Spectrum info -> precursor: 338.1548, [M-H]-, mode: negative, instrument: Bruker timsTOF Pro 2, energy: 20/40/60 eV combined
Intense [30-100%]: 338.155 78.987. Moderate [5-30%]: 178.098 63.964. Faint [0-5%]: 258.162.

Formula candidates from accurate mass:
C16H25N3O3S (+1.2 ppm), C16H25F4NS (-6.8 ppm), C11H23F2N7OS (-9.5 ppm); 40 CHNOPSFCl formulas within 10 ppm
What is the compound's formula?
C16H25N3O3S
double_bond_equivalents:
6
Translate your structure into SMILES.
CC(C)Nc1ccc(C(=O)NC2CCCCC2S(C)(=O)=O)cn1
So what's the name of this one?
N-[(1R,2R)-2-methanesulfonylcyclohexyl]-6-[(propan-2-yl)amino]pyridine-3-carboxamide
